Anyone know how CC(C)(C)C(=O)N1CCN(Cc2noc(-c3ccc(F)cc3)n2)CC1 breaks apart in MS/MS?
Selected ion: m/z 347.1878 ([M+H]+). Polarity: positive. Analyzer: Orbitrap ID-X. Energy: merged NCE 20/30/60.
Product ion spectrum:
     Mass      Int.       ion
-----------------------------
  41.0384         3     C3H5+
  57.0696       100     C4H9+
  97.0757         3   C5H9N2+
  99.0913         4  C5H11N2+
 128.1068         4  C7H14NO+
 146.0960        10
 183.1491        86 C10H19N2O+
 243.1042         2 C13H12FN4+
 261.1144         3 C13H14FN4O+
 319.1817         2
 347.1874        38 C18H24FN4O2+
